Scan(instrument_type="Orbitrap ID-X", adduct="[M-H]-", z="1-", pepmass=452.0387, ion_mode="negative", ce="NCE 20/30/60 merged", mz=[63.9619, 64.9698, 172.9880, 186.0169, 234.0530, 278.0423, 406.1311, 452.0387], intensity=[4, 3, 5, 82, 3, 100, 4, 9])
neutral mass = 453.0469
precursor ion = C18H12F6NO4S-
fragments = 234.0530 C13H7F3N-, 186.0169 C8H3F3NO-, 63.9619 O2S-
formula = C18H13F6NO4S
class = Diphenylethers
groups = nitrile; benzene ring; trifluoromethyl
smiles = N#Cc1c(Oc2cccc(OS(=O)(=O)CCCC(F)(F)F)c2)cccc1C(F)(F)F
name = BAY 59-3074
